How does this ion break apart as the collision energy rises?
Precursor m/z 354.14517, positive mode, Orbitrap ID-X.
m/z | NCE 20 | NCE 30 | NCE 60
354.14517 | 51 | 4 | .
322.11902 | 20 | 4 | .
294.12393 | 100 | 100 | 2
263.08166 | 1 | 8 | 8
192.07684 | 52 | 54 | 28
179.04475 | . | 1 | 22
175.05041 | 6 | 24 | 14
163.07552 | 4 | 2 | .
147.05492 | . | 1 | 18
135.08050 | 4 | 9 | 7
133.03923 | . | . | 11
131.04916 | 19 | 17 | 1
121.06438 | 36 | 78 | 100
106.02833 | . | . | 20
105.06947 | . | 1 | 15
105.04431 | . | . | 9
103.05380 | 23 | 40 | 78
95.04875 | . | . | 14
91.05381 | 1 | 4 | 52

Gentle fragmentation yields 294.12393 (C17H16N3O2+) as the main ion, while stronger fragmentation makes 121.06438 (C8H9O+) the main ion.
Question: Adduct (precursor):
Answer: [M+H]+
Question: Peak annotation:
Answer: 322.11902 C18H16N3O3+, 294.12393 C17H16N3O2+, 192.07684 C9H10N3O2+, 175.05041 C9H7N2O2+, 147.05492 C8H7N2O+, 133.03923 C7H5N2O+, 131.04916 C9H7O+, 121.06438 C8H9O+
Question: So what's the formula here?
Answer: C19H19N3O4
Question: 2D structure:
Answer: COC(=O)C(Cc1ccccc1)NC(=O)c1cc(C)nc2onc(C)c12
